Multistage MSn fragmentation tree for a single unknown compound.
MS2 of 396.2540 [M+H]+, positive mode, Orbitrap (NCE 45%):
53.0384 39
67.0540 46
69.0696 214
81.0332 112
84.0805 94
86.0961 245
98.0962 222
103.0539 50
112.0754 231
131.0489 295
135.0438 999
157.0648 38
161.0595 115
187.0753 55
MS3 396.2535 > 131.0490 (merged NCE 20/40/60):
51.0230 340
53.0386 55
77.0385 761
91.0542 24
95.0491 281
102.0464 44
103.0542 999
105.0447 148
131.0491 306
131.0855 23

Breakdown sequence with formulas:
C25H34NO3+ -(C16H27NO2)-> C9H7O+
Formula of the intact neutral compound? C25H33NO3
Pathway, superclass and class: Alkaloids > Lysine alkaloids
Any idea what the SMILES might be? O=C(C=CC=CCCCCCCC=Cc1ccc2c(c1)OCO2)N1CCCCC1
Identify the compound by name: Piperchabamide c
Source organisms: Piper retrofractum, Piper longum
